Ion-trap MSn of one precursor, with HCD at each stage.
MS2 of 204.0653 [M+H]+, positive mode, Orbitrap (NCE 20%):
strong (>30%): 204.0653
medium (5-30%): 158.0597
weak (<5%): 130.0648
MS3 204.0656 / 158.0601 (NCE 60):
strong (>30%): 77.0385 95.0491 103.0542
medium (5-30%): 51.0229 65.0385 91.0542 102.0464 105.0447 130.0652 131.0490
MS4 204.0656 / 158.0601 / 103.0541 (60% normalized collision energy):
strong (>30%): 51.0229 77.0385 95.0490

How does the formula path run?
C11H10NO3+, minus CH2O2 gives C10H8NO+, minus C2HNO gives C8H7+
1. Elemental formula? C11H9NO3
2. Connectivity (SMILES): O=C(O)c1ncc(Cc2ccccc2)o1
